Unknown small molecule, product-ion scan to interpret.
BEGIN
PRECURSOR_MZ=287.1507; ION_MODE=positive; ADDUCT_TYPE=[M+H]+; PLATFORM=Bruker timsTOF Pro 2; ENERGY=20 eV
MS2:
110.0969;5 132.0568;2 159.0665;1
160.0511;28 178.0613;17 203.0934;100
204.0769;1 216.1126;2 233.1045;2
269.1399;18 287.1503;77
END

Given [M+H]+, one obtains M = 287.1507 - 1.0073 = 286.1434 Da.
With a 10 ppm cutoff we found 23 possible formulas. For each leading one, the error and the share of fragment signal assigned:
C7H20ClFN8O +0.6 ppm, 94%
C15H18N4O2 +1.6 ppm, 100%
C10H19ClN8 +4.6 ppm, 76%
Fragments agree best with C15H18N4O2, which has 9 rings plus double bonds and a +1.6 ppm error.
Fragment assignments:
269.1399 C15H17N4O+, loss of water (H2O)
203.0934 C10H11N4O+, loss of C5H8O
160.0511 C8H6N3O+, loss of C7H13NO
110.0969 C7H12N+, loss of C8H7N3O2
Here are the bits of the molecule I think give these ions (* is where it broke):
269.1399 *CCN(CC(*)C1CC1)C(=O)c1ccnc2c1ncn2C
160.0511 *C(=O)c1ccnc2c1ncn2C
Taken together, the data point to Cn1cnc2c(C(=O)N3CCOC(C4CC4)C3)ccnc21 (C15H18N4O2).
